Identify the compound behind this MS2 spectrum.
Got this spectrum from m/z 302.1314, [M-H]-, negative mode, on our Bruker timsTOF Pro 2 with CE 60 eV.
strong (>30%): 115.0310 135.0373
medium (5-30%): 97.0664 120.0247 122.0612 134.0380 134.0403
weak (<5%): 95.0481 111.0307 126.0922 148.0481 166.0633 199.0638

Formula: C16H18FN3O2
Translate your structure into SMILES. CNC(=O)C12CCOCC1CN(c1cccc(F)c1C#N)C2
